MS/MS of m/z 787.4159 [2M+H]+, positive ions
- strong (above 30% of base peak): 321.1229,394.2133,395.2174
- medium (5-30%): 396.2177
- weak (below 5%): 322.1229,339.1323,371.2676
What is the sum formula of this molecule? C23H27N3O3
Product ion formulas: 394.2133 C23H28N3O3+, 321.1229 C19H17N2O3+
Which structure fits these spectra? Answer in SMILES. CCC(C)NC(=O)c1cccc(CNC(=O)c2ccc3c(c2)NC(=O)C3(C)C)c1
Instrument: Bruker timsTOF Pro 2
Collision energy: 40 eV
CCS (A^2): 276.6
